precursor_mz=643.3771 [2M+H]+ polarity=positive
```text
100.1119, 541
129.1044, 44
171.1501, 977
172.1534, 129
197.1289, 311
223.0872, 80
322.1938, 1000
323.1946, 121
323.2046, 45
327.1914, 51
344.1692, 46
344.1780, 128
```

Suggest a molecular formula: C17H24FN3O2
Fragment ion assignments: 223.0872 C11H12FN2O2+; 197.1289 C10H17N2O2+; 171.1501 C9H19N2O+; 100.1119 C6H14N+
Substance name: 3-[(3-fluorophenyl)methyl]-1-[1-(2-methylpiperidin-1-yl)-1-oxopropan-2-yl]urea
What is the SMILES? CC(NC(=O)NCc1cccc(F)c1)C(=O)N1CCCCC1C
MS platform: Bruker timsTOF Pro 2
Collision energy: stepped 20/40/60 eV
Collision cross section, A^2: 245.7
